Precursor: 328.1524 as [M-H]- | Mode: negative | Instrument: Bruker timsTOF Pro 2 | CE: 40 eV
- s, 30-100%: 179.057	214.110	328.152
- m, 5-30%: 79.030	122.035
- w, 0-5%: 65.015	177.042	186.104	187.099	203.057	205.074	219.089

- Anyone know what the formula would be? C15H19N7O2
- Candidate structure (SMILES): CCc1nc2n(n1)CC(Nc1c(C#N)c(=O)n(C)c(=O)n1C)CC2
